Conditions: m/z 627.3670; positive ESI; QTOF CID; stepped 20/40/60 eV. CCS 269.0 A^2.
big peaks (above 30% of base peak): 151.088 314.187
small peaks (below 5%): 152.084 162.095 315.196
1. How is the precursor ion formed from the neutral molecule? [2M+H]+
2. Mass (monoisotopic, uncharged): 313.1790
3. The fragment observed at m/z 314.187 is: C18H24N3O2+
4. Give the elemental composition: C18H23N3O2
5. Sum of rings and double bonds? 9
6. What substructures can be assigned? amide; benzene ring; pyrazole
7. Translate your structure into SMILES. Cc1ccc2c(c1)OC(C)CN2C(=O)c1cc(CC(C)C)n[nH]1
